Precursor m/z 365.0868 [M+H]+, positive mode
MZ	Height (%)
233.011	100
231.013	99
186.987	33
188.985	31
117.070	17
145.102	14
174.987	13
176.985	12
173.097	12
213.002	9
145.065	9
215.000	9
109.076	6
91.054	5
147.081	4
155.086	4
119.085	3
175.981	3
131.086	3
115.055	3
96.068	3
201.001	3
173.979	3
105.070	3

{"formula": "C17H21BrN2O2", "smiles": "Cc1nn(CC(O)COc2ccc3c(c2)CCC3)c(C)c1Br", "name": "1-(4-bromo-3,5-dimethyl-1H-pyrazol-1-yl)-3-(2,3-dihydro-1H-inden-5-yloxy)propan-2-ol", "instrument": "Bruker timsTOF Pro 2", "collision_energy": "40 eV", "ccs": "180.0"}
